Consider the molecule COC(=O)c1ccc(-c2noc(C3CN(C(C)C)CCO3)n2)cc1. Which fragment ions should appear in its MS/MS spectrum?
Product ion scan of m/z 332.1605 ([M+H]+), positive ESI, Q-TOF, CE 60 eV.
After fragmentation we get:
77.0393	7	C6H5+
86.0607	100	C4H8NO+
103.0183	11	C7H3O+
119.0135	4	C7H3O2+
120.0210	8
134.0606	5
135.0445	8	C8H7O2+
162.0554	36
